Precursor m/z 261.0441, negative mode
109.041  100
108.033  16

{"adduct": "[M-H]-", "formula": "C13H11ClN2O2", "fragments": "109.041 C5H5N2O-, 108.033 C5H4N2O-", "smiles": "O=C(Cc1ccc(Cl)cc1)Nc1cnccc1O", "instrument": "Bruker timsTOF Pro 2", "collision_energy": "40 eV", "ccs": "160.1"}
